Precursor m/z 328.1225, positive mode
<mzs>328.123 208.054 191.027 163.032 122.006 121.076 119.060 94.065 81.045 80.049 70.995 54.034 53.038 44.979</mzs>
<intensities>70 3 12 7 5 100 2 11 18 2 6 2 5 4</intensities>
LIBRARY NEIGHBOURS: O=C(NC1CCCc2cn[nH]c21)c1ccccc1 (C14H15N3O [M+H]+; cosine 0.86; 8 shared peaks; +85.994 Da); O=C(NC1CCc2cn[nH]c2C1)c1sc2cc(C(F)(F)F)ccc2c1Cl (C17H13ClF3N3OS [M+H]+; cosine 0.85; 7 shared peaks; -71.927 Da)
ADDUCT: [M+H]+
FORMULA: C16H17N5OS
SMILES: Cc1nc(-n2cccc2)sc1C(=O)NC1CCn2nccc2C1
INSTRUMENT: Orbitrap ID-X, MSn scans merged into one pseudo-MS2
COLLISION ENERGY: merged NCE 15/20/30/40/60
